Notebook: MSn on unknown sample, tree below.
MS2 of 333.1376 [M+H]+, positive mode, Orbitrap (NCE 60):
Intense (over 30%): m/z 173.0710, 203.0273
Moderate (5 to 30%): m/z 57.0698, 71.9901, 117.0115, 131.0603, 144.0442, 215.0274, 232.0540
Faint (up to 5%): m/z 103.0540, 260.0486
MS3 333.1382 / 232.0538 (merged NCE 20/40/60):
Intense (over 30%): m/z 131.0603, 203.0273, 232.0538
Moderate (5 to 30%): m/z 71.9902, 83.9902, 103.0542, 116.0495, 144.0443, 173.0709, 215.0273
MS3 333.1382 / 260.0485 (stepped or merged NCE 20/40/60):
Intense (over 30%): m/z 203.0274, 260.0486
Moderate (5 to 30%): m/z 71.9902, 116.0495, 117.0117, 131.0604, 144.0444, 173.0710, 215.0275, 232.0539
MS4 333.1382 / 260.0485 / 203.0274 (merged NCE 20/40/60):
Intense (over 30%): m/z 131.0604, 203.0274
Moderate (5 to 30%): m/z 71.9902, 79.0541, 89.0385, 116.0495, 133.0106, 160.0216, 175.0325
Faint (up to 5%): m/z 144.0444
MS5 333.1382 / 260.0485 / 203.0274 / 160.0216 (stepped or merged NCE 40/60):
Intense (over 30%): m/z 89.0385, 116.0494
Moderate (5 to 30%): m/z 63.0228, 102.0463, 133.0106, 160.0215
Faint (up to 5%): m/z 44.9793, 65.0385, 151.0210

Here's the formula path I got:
C16H21N4O2S+, minus C5H11NO gives C11H10N3OS+
C16H21N4O2S+, minus C4H11N gives C12H10N3O2S+, minus C2H3NO gives C10H7N2OS+, minus CHNO gives C9H6NS+
Based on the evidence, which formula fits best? C16H20N4O2S. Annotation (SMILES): CC(C)(C)NC(=O)CSc1nc(=O)c(-c2ccccc2)c(N)[nH]1.
